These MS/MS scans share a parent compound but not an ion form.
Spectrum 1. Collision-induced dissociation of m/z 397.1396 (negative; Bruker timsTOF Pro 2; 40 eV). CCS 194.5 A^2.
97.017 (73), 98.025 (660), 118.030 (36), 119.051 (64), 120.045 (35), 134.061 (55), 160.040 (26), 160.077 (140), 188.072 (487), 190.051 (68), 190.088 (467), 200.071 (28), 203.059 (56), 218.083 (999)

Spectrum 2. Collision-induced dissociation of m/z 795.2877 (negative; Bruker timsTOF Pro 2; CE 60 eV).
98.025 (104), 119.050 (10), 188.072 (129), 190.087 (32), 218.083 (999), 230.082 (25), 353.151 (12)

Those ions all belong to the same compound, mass 398.1469 from 397.1396 as [M-H]-, 398.1475 from 795.2877 as [2M-H]-.
1. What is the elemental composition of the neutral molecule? C21H22N2O6
2. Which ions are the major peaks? from the [M-H]- precursor, 218.083 C12H12NO3-, 190.088 C11H12NO2-, 188.072 C11H10NO2-, 160.077 C10H10NO-, 98.025 C4H4NO2-
3. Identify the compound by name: 2-methoxy-5-({[1-(4-methoxyphenyl)-5-oxopyrrolidin-3-yl]formamido}methyl)benzoic acid
4. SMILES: O(C)c1ccc(N2CC(C(=O)NCc3ccc(OC)c(C(=O)O)c3)CC2=O)cc1
